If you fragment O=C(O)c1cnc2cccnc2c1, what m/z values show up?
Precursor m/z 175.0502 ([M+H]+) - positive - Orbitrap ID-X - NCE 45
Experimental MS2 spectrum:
mass:175.050 y:63 ion:C9H7N2O2+ | mass:147.055 y:46 ion:C8H7N2O+ | mass:131.060 y:74 ion:C8H7N2+ | mass:130.052 y:2 ion:C8H6N2+ | mass:129.044 y:100 ion:C8H5N2+ | mass:104.049 y:22 | mass:96.044 y:8 | mass:95.049 y:3
